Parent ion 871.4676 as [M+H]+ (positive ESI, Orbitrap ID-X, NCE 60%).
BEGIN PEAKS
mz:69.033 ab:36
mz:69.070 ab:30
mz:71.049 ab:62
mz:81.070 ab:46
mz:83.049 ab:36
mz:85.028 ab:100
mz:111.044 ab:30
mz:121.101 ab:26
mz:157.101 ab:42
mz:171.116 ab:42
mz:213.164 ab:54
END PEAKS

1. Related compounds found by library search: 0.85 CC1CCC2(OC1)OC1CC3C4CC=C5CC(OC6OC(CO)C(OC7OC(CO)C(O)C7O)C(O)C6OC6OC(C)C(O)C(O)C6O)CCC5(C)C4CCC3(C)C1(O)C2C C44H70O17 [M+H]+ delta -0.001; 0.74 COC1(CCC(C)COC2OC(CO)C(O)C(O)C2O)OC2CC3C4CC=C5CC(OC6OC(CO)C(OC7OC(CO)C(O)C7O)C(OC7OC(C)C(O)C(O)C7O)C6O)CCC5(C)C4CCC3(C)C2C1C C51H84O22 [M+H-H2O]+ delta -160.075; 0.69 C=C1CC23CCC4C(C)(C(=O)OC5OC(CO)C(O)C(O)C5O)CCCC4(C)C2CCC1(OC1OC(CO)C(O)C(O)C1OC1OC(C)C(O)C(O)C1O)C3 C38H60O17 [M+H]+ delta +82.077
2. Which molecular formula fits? C44H70O17
3. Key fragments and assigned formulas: 85.028 C4H5O2+; 83.049 C5H7O+; 81.070 C6H9+; 71.049 C4H7O+; 69.033 C4H5O+
4. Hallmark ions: 69.070 = prenyl cation
5. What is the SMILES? CC1CCC2(OC1)OC1CC3C4CC=C5CC(OC6OC(CO)C(OC7OCC(O)C(O)C7O)C(O)C6OC6OC(C)C(O)C(O)C6O)CCC5(C)C4CCC3(C)C1(O)C2C
6. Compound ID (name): 17-Hydroxy sprengerinin C
